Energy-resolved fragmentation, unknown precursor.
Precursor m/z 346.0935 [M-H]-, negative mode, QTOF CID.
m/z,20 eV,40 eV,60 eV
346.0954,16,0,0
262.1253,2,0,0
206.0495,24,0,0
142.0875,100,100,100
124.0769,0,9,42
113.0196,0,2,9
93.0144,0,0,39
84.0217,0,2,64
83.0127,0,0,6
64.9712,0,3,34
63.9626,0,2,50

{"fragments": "206.0495 C7H12NO4S-, 142.0875 C7H12NO2-, 124.0769 C7H10NO-, 93.0144 C6H2F-, 84.0217 C4H4O2-, 64.9712 HO2S-, 63.9626 O2S-", "formula": "C15H19F2NO4S", "smiles": "O=C(O)CC1CCCN(S(=O)(=O)CCc2c(F)cccc2F)C1"}
